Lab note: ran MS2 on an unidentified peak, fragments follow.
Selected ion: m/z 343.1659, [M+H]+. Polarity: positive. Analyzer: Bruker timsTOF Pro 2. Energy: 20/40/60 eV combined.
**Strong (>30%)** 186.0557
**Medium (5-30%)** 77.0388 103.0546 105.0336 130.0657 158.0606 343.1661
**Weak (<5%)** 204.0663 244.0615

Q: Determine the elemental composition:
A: C19H22N2O4
Q: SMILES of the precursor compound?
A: N(C(=O)COC(=O)c1nc(C)oc1-c1ccccc1)C1CCCCC1
